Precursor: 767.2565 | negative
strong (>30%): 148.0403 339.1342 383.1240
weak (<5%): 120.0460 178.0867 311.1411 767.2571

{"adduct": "[2M-H]-", "neutral_mass": "384.1321", "formula": "C20H20N2O6", "fragments": "383.1240 C20H19N2O6-; 339.1342 C19H19N2O4-; 148.0403 C8H6NO2-; 120.0460 C7H6NO-", "smiles": "COc1ccc(CNC(=O)CCN2C(=O)COc3ccccc32)cc1C(=O)O", "instrument": "Bruker timsTOF Pro 2", "collision_energy": "20/40/60 eV combined", "ccs": "256.8"}
